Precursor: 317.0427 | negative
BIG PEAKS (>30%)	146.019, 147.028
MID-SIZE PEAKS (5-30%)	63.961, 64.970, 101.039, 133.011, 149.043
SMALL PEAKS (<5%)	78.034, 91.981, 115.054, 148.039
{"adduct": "[M-H]-", "formula": "C15H14N2O2S2", "precursor_ion": "C15H13N2O2S2-", "fragments": "149.043 C9H9S-; 147.028 C9H7S-; 146.019 C9H6S-; 133.011 C8H5S-; 78.034 C5H4N-; 64.970 HO2S-; 63.961 O2S-", "rdbe": "10", "smiles": "Cc1sc2ccccc2c1S(=O)(=O)NCc1ccccn1", "instrument": "Bruker timsTOF Pro 2", "collision_energy": "60 eV", "ccs": "169.8"}
